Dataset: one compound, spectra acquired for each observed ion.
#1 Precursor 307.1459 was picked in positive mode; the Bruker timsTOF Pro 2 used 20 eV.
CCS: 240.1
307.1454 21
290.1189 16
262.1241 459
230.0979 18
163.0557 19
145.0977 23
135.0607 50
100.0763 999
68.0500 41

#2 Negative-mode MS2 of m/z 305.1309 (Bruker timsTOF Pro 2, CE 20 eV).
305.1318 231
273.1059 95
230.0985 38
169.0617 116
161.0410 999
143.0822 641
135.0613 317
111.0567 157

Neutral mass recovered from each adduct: 306.1386 from 307.1459 as [M+H]+, 306.1382 from 305.1309 as [M-H]-.
1. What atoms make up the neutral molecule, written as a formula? C16H19FN2O3
2. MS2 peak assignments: from the [M+H]+ precursor, 262.1241 C15H17FNO2+, 135.0607 C9H8F+, 100.0763 C5H10NO+, 68.0500 C4H6N+
3. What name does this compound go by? (2S,4S)-1-[4-(4-fluorophenyl)but-3-enoyl]-4-methoxypyrrolidine-2-carboxamide
4. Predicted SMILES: COC1CC(C(N)=O)N(C(=O)CC=Cc2ccc(F)cc2)C1
